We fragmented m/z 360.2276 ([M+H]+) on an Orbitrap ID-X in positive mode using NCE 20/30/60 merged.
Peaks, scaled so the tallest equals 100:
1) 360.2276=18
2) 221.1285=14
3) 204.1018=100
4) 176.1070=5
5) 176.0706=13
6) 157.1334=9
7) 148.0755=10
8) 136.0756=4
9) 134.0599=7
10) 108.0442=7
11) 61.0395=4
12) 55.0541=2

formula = C20H29N3O3
rdbe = 8
smiles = CCOc1ccc(N2CC(NC(=O)NC3CCCCC3C)CC2=O)cc1
